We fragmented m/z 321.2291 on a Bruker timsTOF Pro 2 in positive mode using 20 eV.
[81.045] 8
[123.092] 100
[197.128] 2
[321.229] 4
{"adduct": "[M+H]+", "formula": "C17H28N4O2", "rdbe": "6", "groups": "amide, tertiary amine, pyrazole", "smiles": "C(C)(C)n1cc(CN2CCCN(C(=O)C3CCOC3)CC2)cn1"}
